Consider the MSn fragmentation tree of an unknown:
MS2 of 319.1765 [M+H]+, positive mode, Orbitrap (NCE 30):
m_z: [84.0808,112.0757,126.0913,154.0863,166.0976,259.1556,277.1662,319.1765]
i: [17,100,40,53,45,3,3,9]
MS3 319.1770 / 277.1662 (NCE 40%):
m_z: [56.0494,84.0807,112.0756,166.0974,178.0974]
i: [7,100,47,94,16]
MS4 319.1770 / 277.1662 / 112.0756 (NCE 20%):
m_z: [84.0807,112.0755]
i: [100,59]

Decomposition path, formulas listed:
C16H23N4O3+, minus C2H2O gives C14H21N4O2+, minus C8H11N3O gives C6H10NO+
formula: C16H22N4O3
smiles: N(C(=O)C1CCCN(C(C)=O)C1)c1cc(C(=O)N(C)C)ccn1
